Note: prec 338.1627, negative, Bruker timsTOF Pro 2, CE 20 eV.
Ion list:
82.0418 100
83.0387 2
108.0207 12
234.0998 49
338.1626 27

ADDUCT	[M-H]-
NEUTRAL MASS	339.1695
FORMULA	C18H21N5O2
FRAGMENTS	234.0998 C10H12N5O2-, 108.0207 C4H2N3O-, 82.0418 C3H4N3-
SMILES	Cc1noc(C)c1CNC(=O)Nc1ccnn1CCc1ccccc1
NAME	3-[(3,5-dimethyl-1,2-oxazol-4-yl)methyl]-1-[1-(2-phenylethyl)-1H-pyrazol-5-yl]urea
